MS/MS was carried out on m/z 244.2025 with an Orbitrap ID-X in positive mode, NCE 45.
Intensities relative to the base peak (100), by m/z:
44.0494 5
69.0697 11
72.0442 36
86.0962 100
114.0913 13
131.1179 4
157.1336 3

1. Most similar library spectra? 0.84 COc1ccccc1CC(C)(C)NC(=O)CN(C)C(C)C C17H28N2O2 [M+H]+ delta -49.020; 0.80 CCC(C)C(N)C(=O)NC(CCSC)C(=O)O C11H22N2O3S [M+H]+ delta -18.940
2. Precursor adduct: [M+H]+
3. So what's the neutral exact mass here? 243.1947
4. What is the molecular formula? C12H25N3O2
5. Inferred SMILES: CCC(C)C(N)C(=O)NCCN1CCOCC1
